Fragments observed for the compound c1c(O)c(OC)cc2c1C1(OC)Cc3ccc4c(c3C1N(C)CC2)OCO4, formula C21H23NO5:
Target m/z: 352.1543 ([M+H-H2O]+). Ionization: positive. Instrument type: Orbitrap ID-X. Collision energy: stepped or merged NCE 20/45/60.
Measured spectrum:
<peaks>
352.156 100 = C21H22NO4+,
322.108 17 = C19H16NO4+,
336.123 12 = C20H18NO4+,
278.094 7 = C18H14O3+,
337.132 6 = C20H19NO4+,
321.136 4 = C20H19NO3+,
320.091 4
</peaks>
